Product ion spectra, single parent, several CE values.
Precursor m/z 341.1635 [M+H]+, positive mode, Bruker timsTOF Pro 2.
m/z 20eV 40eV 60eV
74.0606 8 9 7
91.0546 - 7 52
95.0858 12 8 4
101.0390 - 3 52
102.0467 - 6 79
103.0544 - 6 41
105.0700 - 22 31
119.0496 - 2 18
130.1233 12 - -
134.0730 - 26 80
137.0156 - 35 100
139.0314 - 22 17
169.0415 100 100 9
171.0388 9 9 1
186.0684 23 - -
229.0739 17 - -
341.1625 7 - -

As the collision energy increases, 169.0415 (C9H10ClO+) gives way to 137.0156 (C8H6Cl+) as the dominant ion.
1. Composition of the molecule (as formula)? C17H25ClN2O3
2. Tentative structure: COCC(NC(=O)NC1CCOC(C)(C)C1)c1ccc(Cl)cc1
